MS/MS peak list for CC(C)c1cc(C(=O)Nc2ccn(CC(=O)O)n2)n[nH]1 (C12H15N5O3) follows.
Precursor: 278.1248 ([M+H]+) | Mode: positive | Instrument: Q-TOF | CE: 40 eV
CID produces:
MZ rel_int
260.114 77
244.083 22
142.062 24
137.072 999
122.048 95
96.056 60
94.053 31
Ion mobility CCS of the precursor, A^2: 167.2
